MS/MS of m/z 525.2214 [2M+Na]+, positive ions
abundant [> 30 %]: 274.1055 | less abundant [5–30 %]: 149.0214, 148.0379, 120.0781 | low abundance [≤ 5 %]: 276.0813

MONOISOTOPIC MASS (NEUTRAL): 251.1158. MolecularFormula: C13H17NO4. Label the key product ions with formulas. 274.1055 C13H17NNaO4+, 149.0214 C6H6NaO3+, 148.0379 C6H7NNaO2+, 120.0781 C6H11NNa+. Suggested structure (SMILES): Cc1ccc(C(=O)NC2(C(=O)O)CCCCC2)o1. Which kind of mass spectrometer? Bruker timsTOF Pro 2. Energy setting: 40 eV. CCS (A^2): 233.0.
